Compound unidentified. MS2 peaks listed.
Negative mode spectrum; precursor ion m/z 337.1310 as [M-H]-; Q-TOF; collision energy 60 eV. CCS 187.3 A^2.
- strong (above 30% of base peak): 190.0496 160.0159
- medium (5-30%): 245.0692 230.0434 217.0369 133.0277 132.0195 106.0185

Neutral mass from [M-H]-: 337.1310 + 1.0073 = 338.1383 Da.
56 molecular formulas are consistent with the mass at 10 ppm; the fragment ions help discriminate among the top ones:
C11H18N10OS -0.9 ppm, 100%
C18H18N4O3 +1.1 ppm, 100%
C15H19FN4O4 -2.2 ppm, 100%
Tied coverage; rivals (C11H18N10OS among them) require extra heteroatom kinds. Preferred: C18H18N4O3, +1.1 ppm, RDBE 12.
Diagnostic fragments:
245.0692 C11H9N4O3-, loss of toluene (C7H8)
230.0434 C10H6N4O3-, loss of C8H11
217.0369 C9H5N4O3-, loss of C9H12
Substructures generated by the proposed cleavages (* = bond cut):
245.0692 *CC(=O)Nc1cnc2c(c1)c(=O)n(C)c(=O)n2C
Record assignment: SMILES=Cn1c(=O)c2cc(NC(=O)CCc3ccccc3)cnc2n(C)c1=O; formula=C18H18N4O3
